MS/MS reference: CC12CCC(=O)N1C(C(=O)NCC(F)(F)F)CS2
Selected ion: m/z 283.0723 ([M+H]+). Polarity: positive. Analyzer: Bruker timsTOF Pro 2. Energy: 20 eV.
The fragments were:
<pre>
156.0486;1.000
98.0608;0.156 "C5H8NO+"
184.0434;0.150 "C8H10NO2S+"
283.0731;0.122 "C10H14F3N2O2S+"
128.0536;0.040
94.0658;0.020
</pre>
